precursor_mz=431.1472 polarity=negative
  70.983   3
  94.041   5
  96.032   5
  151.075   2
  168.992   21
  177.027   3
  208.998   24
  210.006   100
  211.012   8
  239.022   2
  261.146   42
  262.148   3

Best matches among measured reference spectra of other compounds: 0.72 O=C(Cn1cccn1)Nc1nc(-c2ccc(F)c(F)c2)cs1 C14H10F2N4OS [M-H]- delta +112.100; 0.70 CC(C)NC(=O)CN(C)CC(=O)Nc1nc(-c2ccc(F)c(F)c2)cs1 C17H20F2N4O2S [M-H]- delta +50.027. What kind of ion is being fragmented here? [M-H]-. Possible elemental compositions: C20H22F2N6OS (+0.2 ppm), C17H23F3N6O2S (-2.4 ppm), C17H32ClF2N2O2PS (-7.9 ppm), C10H25F4N6O6P (+8.2 ppm), C23H26FO5P (+9.9 ppm); 209 CHNOPSFCl formulas within 10 ppm. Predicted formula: C20H22F2N6OS. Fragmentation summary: 210.006 C9H4F2N2S-, 208.998 C9H3F2N2S-, 94.041 C4H4N3-. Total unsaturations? 12. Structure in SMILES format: CC(C(=O)Nc1nc(-c2ccc(F)c(F)c2)cs1)N1CCN(c2nccn2C)CC1. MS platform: Bruker timsTOF Pro 2. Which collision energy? 60 eV. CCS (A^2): 209.9.
